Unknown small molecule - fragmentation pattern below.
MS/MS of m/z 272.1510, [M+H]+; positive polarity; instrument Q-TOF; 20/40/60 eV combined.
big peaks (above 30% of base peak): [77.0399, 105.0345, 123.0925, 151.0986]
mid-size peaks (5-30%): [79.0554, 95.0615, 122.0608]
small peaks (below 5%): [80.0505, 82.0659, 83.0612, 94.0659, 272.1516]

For [M+H]+ the neutral molecule weighs 272.1510 - 1.0073 = 271.1437.
Q: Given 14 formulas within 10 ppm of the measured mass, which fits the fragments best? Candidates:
C14H17N5O +1.5 ppm, 100%
C11H18FN5O2 -2.7 ppm, 100%
C12H22N3O2P -4.6 ppm, 100%
C8H19F2N5O3 -6.9 ppm, 99%
Equal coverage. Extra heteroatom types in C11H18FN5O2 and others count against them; C14H17N5O stands (+1.5 ppm, RDBE 9).
Main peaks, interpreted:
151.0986 C7H11N4+, loss of C7H7NO
122.0608 C7H8NO+, loss of C7H10N4
105.0345 C7H5O+, loss of C7H13N5; benzoyl
79.0554 C6H7+, loss of C8H11N5O
77.0399 C6H5+, loss of C8H13N5O; phenyl
Proposed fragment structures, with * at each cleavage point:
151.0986 *C1(c2nnn(C)n2)CCCC1
122.0608 *NC(=O)c1ccccc1
105.0345 *C(=O)c1ccccc1
79.0554 *c1ccccc1
In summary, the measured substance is Cn1nnc(C2(NC(=O)c3ccccc3)CCCC2)n1, of composition C14H17N5O.
Alternative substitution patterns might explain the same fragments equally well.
